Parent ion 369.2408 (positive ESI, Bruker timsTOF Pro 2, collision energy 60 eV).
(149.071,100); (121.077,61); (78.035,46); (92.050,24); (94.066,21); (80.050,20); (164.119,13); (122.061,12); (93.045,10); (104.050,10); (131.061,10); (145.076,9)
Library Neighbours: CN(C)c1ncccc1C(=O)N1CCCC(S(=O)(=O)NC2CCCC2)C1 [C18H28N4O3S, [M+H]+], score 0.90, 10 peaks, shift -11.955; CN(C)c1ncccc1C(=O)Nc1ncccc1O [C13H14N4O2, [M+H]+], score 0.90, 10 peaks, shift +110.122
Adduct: [M+H]+
Neutral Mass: 368.2325
Formula: C20H28N6O
Precursor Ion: C20H29N6O+
Groups: amide; pyridine; piperazine; pyrimidine
Name: N,N-dimethyl-3-{4-[6-methyl-2-(propan-2-yl)pyrimidin-4-yl]piperazine-1-carbonyl}pyridin-2-amine
Smiles: Cc1cc(N2CCN(C(=O)c3cccnc3N(C)C)CC2)nc(C(C)C)n1
